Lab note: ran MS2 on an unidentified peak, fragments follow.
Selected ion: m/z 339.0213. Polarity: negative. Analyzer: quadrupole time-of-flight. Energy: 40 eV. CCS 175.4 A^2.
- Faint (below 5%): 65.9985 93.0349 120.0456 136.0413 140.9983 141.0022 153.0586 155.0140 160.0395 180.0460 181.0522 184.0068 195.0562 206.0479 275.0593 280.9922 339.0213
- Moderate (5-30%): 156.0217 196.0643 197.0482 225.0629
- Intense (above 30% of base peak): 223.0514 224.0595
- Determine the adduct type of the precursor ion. [M-H]-
- Candidate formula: C14H13ClN2O4S
- SMILES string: COc1ccc(Cl)c(NS(=O)(=O)c2ccc(C(N)=O)cc2)c1
